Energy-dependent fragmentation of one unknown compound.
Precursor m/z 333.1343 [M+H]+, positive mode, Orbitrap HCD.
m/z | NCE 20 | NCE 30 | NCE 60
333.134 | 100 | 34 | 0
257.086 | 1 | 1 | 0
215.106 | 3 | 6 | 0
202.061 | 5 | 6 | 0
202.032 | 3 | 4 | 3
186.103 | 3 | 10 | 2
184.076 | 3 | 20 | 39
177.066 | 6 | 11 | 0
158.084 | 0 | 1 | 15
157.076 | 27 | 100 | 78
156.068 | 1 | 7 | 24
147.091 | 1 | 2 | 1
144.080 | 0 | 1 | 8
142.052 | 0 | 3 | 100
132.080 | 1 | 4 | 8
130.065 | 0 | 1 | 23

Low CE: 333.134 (C19H17N4O2+) most intense. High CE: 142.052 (C9H6N2+) most intense.
Major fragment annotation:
177.066 C9H9N2O2+, 158.084 C10H10N2+, 157.076 C10H9N2+, 156.068 C10H8N2+, 142.052 C9H6N2+, 130.065 C9H8N+
Give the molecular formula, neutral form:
C19H16N4O2
In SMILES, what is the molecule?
Cn1cc(C=NNC(=O)COc2ccccc2C#N)c2ccccc21
